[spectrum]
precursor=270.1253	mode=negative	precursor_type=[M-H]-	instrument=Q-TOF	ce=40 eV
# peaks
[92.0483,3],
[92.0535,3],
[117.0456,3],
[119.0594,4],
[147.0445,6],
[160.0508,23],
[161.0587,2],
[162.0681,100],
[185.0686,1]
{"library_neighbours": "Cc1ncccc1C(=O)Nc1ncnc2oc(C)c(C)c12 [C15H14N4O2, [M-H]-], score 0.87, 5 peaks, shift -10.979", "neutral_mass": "271.1321", "candidate_formulas": "C8H17N9S (-0.7 ppm), C15H17N3O2 (+1.8 ppm), C11H23ClFNO3 (-9.1 ppm); 19 CHNOPSFCl formulas within 10 ppm", "formula": "C15H17N3O2", "fragments": "162.0681 C8H8N3O-, 160.0508 C8H6N3O-", "smiles": "C#CCCCCC(=O)Nc1ncnc2oc(C)c(C)c12"}
